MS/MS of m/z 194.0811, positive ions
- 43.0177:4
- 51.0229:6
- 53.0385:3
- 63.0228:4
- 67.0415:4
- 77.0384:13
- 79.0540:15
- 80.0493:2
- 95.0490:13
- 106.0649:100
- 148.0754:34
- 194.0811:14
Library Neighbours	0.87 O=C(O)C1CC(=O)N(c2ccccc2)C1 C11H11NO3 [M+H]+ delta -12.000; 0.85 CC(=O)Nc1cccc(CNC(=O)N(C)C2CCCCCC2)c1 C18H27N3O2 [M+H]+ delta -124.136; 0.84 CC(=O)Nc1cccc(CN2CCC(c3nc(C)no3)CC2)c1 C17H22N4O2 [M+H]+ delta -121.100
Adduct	[M+H]+
Candidate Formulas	C10H11NO3 (-0.4 ppm), C8H13F2NS (+0.8 ppm), C5H12ClN5O (+4.1 ppm)
Formula	C10H11NO3
Class	Benzenoids > Benzene and substituted derivatives
Smiles	c1(CC(=O)O)ccc(NC(C)=O)cc1
Name	actarit
Instrument	Orbitrap ID-X, MSn scans merged into one pseudo-MS2
Collision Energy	merged NCE 20/30/40/60
